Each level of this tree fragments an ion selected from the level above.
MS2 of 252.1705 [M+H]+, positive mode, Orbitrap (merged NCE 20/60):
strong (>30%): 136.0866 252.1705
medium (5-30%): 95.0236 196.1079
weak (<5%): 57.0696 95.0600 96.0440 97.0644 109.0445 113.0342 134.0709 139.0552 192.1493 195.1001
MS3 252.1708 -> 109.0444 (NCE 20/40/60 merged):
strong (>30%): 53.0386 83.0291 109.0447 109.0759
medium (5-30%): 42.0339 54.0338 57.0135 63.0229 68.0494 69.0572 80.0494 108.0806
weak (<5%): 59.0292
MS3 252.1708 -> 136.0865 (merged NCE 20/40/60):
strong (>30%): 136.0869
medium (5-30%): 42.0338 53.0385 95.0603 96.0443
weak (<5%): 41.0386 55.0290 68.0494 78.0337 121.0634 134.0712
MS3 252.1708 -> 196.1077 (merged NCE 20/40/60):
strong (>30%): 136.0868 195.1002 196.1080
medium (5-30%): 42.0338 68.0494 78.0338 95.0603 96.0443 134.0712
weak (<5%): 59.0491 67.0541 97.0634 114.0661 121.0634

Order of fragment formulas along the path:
C13H22N3O2+ -(C6H12O2)-> C7H10N3+
C13H22N3O2+ -(C4H8)-> C9H14N3O2+
FORMULA: C13H21N3O2
SMILES: n12c(nnc1CC(C)(C)C)CC(C(=O)OC)CC2
